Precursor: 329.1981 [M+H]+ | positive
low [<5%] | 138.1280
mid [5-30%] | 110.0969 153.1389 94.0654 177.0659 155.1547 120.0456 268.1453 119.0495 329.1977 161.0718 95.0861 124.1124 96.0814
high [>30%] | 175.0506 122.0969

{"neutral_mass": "328.1899", "candidate_formulas": "C12H30Cl2N6 (-0.2 ppm), C18H24N4O2 (+2.7 ppm), C17H29ClN2O2 (-2.8 ppm), C14H30ClFN2O3 (-6.3 ppm), C23H24N2 (-9.5 ppm); 29 CHNOPSFCl formulas within 10 ppm", "formula": "C18H24N4O2", "rdbe": "9", "smiles": "Cc1ccc(-c2cc(C(=O)N3CCCC4(CCN(C)C4)C3)[nH]n2)o1", "name": "2-methyl-7-[3-(5-methylfuran-2-yl)-1H-pyrazole-5-carbonyl]-2,7-diazaspiro[4.5]decane", "instrument": "Bruker timsTOF Pro 2", "collision_energy": "40 eV", "ccs": "184.7"}
